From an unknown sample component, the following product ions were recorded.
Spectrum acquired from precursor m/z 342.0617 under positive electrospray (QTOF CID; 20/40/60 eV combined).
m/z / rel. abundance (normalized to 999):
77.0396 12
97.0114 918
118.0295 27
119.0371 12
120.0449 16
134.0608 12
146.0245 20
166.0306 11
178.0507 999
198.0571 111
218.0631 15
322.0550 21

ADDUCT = [M+H]+
PRECURSOR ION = C15H14F2NO4S+
FORMULA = C15H13F2NO4S
SMILES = COC(=O)c1ccc(NC(=O)Cc2ccsc2)c(OC(F)F)c1
